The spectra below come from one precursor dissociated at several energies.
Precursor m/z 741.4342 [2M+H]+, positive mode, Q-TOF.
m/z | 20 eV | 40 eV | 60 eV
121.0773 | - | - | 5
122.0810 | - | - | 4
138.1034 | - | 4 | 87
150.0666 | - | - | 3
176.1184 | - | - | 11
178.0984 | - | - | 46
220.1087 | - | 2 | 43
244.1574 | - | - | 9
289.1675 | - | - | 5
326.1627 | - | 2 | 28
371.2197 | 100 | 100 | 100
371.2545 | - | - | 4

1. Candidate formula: C19H26N6O2
2. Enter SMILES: CCN1C(=O)CC(C(=O)N2CCC(c3cn[nH]c3)CC2)C1c1nccn1C
3. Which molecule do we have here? (4S,5S)-1-ethyl-5-(1-methyl-1H-imidazol-2-yl)-4-[4-(1H-pyrazol-4-yl)piperidine-1-carbonyl]pyrrolidin-2-one
